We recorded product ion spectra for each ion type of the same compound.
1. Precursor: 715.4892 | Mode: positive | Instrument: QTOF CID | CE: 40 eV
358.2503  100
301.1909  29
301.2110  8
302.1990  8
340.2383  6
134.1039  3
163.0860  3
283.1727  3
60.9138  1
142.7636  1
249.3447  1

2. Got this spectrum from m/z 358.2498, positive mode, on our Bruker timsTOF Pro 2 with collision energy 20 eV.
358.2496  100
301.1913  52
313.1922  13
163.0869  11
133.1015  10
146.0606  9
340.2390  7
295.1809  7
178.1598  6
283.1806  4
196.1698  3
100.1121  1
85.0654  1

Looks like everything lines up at 357.2410 from 715.4892 as [2M+H]+; 357.2425 from 358.2498 as [M+H]+ neutral.
{"formula": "C21H31N3O2", "fragments": "from the [2M+H]+ precursor, 358.2503 C21H32N3O2+, 340.2383 C21H30N3O+, 301.1909 C18H25N2O2+", "smiles": "C1(O)CC2(CC1NC(=O)c1cccnc1C1CC1)CN(CC)C2C(C)C"}
